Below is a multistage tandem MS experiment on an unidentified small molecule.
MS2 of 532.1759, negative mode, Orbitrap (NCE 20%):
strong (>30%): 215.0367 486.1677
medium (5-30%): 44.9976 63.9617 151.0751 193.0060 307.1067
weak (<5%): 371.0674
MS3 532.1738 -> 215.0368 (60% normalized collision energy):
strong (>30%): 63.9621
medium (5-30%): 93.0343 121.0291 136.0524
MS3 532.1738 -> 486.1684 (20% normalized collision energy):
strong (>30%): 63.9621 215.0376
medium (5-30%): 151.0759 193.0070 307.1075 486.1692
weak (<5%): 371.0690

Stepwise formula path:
C25H30N3O8S- -(CH2O2)-> C24H28N3O6S-
ADDUCT: [M+HCOO]-
FORMULA: C24H29N3O6S
SMILES: COc1cc(CS(=O)(=O)c2nc3ccccc3n2CC(=O)N2CC(C)OC(C)C2)cc(OC)c1
